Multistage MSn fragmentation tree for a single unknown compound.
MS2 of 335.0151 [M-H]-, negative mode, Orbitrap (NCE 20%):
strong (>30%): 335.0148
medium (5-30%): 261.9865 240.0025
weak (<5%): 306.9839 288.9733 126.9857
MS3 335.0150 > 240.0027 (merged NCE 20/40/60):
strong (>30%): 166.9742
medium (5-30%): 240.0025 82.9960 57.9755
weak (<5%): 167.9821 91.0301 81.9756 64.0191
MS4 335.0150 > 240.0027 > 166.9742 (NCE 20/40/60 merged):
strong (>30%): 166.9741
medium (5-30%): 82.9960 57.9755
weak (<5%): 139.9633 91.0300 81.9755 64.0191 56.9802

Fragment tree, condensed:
C14H11N2O4S2- -(C5H3O2)-> C9H8N2O2S2- -(C3H5O2)-> C6H3N2S2-
Anyone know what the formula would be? C14H12N2O4S2
Annotation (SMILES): CCOC(=O)c1sc(NC(=O)c2ccco2)c(SC#N)c1C
